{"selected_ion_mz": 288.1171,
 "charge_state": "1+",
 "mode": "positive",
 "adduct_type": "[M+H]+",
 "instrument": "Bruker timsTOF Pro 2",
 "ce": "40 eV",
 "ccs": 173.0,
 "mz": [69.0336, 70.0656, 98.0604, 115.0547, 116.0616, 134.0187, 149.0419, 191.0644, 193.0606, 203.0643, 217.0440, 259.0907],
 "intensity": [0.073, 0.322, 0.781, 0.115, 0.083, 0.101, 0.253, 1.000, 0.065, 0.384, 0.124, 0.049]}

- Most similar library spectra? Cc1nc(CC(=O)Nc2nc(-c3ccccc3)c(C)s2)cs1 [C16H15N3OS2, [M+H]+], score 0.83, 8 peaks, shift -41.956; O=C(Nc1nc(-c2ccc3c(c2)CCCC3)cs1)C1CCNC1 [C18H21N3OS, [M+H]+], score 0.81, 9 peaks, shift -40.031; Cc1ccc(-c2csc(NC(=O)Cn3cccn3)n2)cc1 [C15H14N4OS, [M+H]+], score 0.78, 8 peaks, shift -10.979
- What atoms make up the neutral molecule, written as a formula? C15H17N3OS
- Exercise: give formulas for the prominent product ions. 217.0440 C11H9N2OS+; 203.0643 C11H11N2S+; 191.0644 C10H11N2S+; 98.0604 C5H8NO+; 70.0656 C4H8N+
- Is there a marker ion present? 70.0656 = pyrrolinium (proline/pyrrolidine immonium)
- Structure, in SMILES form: Cc1ccccc1-c1cnc(NC(=O)C2CCNC2)s1
